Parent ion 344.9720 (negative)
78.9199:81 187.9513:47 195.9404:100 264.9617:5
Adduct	[M-H]-
Formula	C12H12BrFN2O2S
Fragments	264.9617 C10H6BrN2O2-, 195.9404 C7H3BrNO-, 187.9513 C6H4BrFN-, 78.9199 Br-
Smiles	O=C(Nc1cc(Br)ccc1F)C(=O)N1CCSCC1
Name	N-(5-bromo-2-fluorophenyl)-2-oxo-2-(thiomorpholin-4-yl)acetamide
Instrument	Bruker timsTOF Pro 2
Collision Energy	40 eV
Ccs	168.8
